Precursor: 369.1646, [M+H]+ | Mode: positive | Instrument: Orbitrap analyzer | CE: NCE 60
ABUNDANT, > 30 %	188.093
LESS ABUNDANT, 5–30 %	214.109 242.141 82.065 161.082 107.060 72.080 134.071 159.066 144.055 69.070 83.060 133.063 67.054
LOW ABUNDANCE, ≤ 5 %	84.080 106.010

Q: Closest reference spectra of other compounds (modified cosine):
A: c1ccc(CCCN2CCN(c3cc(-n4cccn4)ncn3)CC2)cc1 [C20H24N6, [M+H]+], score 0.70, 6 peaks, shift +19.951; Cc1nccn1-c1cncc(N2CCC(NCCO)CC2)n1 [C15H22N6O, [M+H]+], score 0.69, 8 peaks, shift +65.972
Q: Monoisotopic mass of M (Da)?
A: 368.1572
Q: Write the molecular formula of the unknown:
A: C16H19F3N6O
Q: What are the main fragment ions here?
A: 242.141 C13H16N5+; 214.109 C11H12N5+; 188.093 C9H10N5+
Q: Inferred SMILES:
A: Cn1nccc1-c1ccc(N2CCC(C(=O)NCC(F)(F)F)CC2)nn1
